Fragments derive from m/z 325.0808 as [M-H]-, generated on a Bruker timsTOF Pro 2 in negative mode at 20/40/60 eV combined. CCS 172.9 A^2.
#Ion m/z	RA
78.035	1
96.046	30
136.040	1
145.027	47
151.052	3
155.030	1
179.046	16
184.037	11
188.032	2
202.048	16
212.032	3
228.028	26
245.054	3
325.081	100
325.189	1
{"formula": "C15H13F3N2O3", "fragments": "228.028 C10H5F3NO2-; 202.048 C9H7F3NO-; 184.037 C9H5F3N-; 179.046 C8H7N2O3-; 145.027 C7H4F3-; 96.046 C5H6NO-", "smiles": "O=C(CNC(=O)c1ccc(C(F)(F)F)cc1)NCc1ccco1", "name": "N-[(furan-2-yl)methyl]-2-{[4-(trifluoromethyl)phenyl]formamido}acetamide"}
